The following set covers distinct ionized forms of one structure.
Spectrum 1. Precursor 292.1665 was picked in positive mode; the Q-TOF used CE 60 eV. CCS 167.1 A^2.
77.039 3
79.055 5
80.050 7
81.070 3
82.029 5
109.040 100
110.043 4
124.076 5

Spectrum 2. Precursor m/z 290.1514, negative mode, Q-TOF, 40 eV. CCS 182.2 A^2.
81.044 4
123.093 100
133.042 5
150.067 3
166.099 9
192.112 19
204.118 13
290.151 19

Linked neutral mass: 291.1592 from 292.1665 as [M+H]+, 291.1587 from 290.1514 as [M-H]-
Based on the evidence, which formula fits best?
C15H21N3O3
Identify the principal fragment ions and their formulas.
from the [M+H]+ precursor, 124.076 C7H10NO+; 109.040 C5H5N2O+; 82.029 C4H4NO+; 80.050 C5H6N+; 79.055 C6H7+
Chemical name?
7-[3-methyl-1-(propan-2-yl)-1H-pyrazole-4-carbonyl]-7-azabicyclo[2.2.1]heptane-2-carboxylic acid
What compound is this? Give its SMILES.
C(=O)(c1cn(C(C)C)nc1C)N1C2CCC1C(C(=O)O)C2
